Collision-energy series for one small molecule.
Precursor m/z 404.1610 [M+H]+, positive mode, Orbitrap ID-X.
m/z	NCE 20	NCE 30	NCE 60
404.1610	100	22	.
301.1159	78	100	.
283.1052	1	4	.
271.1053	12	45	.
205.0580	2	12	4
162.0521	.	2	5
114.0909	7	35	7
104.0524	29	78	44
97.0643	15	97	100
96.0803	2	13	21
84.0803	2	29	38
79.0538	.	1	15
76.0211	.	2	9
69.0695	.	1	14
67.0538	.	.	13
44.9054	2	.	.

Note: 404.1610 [C18H25F3N3O2S+] is the top peak at low CE, replaced by 97.0643 [C6H9O+] once the energy is high.
- Formula: C18H24F3N3O2S
- Putative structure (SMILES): c1(C(F)(F)F)cccc(NC(=O)NCC2(N3CCSCC3)CCOCC2)c1
